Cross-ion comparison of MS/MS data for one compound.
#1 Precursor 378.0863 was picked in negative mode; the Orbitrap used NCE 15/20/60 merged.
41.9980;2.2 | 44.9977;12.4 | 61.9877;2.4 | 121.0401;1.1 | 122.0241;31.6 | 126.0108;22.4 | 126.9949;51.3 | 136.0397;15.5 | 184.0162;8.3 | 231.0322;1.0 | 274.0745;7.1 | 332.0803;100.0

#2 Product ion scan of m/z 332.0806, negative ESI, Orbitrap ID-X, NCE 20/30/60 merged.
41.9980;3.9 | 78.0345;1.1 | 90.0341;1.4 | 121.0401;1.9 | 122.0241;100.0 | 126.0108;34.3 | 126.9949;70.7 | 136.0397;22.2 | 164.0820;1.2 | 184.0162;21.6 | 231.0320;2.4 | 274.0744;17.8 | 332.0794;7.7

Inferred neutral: 333.0881 from 378.0863 as [M+HCOO]-; 333.0879 from 332.0806 as [M-H]-
formula	C16H16ClN3O3
fragments	from the [M+HCOO]- precursor, 332.0803 C16H15ClN3O3-; 184.0162 C8H7ClNO2-; 126.9949 C6H4ClO-
name	N-{2-[2-(2-Chloro-phenoxy)-acetylamino]-ethyl}-nicotinamide
smiles	O=C(COc1ccccc1Cl)NCCNC(=O)c1cccnc1
